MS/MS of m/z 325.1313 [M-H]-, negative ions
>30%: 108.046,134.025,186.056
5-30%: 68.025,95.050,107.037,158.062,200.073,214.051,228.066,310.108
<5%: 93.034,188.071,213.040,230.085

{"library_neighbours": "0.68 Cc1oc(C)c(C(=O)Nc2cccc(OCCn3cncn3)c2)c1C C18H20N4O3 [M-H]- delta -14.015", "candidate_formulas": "C14H19FN4O4 (-1.4 ppm), C17H18N4O3 (+2.1 ppm), C17H18F4N2 (-6.2 ppm), C14H24F2O4S (+6.9 ppm), C10H23N4O6P (+9.4 ppm); 45 CHNOPSFCl formulas within 10 ppm", "formula": "C17H18N4O3", "precursor_ion": "C17H17N4O3-", "rdbe": "11", "smiles": "Cc1cc(C(=O)Nc2cccc(OCCn3cncn3)c2)c(C)o1", "instrument": "Bruker timsTOF Pro 2", "collision_energy": "40 eV", "ccs": "181.3"}
